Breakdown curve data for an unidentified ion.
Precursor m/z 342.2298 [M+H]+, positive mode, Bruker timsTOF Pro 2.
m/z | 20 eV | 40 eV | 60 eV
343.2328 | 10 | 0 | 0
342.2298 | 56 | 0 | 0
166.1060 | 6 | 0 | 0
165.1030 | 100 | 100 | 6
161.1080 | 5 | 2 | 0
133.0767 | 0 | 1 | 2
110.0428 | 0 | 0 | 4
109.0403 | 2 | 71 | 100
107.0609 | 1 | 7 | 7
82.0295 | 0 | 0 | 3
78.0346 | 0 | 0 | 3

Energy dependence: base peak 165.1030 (C9H13N2O+) at low CE -> 109.0403 (C5H5N2O+) at high CE.
Provide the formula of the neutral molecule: C19H27N5O. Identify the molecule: 1-butyl-3-methyl-N-[1-(pyridin-2-yl)piperidin-4-yl]-1H-pyrazole-4-carboxamide. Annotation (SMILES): CCCCn1cc(C(=O)NC2CCN(c3ccccn3)CC2)c(C)n1.
